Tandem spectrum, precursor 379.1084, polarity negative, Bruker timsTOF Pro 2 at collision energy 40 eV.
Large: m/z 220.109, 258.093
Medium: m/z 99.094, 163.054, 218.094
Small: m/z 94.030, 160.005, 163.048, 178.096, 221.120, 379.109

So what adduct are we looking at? [M-H]-
Calc. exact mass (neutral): 380.1154
Possible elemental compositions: C14H14F2N8O3 (0.0 ppm), C16H20N4O5S (+0.6 ppm), C11H18ClF5N6O (+1.6 ppm), C13H18F2N4O7 (+3.5 ppm), C9H23ClFN6O5P (+4.4 ppm); 148 CHNOPSFCl formulas within 10 ppm
Neutral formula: C16H20N4O5S
Loss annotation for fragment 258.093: C6H3NO2
Connectivity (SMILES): c1(C)noc(C)c1S(=O)(=O)N1CCCN(C(=O)c2ccc(O)nc2)CC1
